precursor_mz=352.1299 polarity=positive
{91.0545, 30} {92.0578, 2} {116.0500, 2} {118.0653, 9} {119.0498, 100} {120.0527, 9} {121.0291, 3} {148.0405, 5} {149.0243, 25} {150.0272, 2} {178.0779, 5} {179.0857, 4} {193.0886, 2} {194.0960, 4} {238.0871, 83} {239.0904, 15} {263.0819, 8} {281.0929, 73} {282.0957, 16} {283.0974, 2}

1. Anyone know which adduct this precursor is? [M+H]+
2. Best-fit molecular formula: C19H17N3O4
3. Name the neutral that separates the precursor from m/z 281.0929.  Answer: C3H5NO
4. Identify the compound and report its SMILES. Cc1ccccc1-c1nnc(-c2ccc(C(=O)OC(C)C(N)=O)cc2)o1
5. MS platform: Bruker timsTOF Pro 2
6. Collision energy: 40 eV
7. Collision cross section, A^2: 192.7
